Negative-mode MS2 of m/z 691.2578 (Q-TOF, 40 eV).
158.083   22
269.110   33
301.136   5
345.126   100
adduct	[2M-H]-
formula	C18H19FN2O4
precursor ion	C36H37F2N4O8-
fragments	158.083 C7H12NO3-
name	1-[4-(4-fluorophenyl)-1H-pyrrole-3-carbonyl]-3-(methoxymethyl)pyrrolidine-3-carboxylic acid
smiles	COCC1(C(=O)O)CCN(C(=O)c2c[nH]cc2-c2ccc(F)cc2)C1
